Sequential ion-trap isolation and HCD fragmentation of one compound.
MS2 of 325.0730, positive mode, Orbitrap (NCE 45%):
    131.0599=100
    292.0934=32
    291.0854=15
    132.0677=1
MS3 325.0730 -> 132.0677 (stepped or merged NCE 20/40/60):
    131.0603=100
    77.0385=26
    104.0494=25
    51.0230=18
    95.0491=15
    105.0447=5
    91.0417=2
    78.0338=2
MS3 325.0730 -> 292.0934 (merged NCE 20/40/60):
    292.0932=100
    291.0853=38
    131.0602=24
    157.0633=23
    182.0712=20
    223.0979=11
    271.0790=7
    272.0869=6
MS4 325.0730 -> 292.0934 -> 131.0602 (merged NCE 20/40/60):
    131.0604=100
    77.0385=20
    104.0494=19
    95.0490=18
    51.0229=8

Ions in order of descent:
C14H12F3N4S+ -(C6H4F3N2S)-> C8H8N2+
C14H12F3N4S+ -(HS)-> C14H11F3N4+ -(C6H4F3N2)-> C8H7N2+
{"adduct": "[M+H]+", "formula": "C14H11F3N4S", "smiles": "Cc1cc(C(F)(F)F)nc(SCc2nc3ccccc3[nH]2)n1"}
